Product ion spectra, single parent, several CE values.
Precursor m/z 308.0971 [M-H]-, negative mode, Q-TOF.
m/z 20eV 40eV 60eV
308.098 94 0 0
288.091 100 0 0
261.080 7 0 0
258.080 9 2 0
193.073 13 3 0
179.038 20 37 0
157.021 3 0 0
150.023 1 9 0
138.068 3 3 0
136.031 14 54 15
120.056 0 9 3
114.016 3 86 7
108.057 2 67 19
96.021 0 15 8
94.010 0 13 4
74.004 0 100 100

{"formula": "C13H13F2N5O2", "smiles": "O=C(NCC1CCOC1c1ncn[nH]1)c1ncc(F)cc1F"}
